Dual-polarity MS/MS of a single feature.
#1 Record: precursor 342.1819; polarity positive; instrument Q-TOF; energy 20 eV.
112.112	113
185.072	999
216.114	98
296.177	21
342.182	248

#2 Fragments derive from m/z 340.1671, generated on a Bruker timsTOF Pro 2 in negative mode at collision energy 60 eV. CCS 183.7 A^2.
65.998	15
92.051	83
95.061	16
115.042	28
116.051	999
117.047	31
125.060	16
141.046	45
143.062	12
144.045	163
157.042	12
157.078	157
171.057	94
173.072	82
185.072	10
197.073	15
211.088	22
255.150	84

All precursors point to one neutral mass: 341.1746 from 342.1819 as [M+H]+, 341.1744 from 340.1671 as [M-H]-.
Which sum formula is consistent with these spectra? C19H23N3O3. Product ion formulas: from the [M+H]+ precursor, 216.114 C12H14N3O+; 185.072 C11H9N2O+; 112.112 C7H14N+. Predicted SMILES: Cc1nn(-c2ccccc2)cc1C(=O)N(C)C1(C(=O)O)CCCCC1.
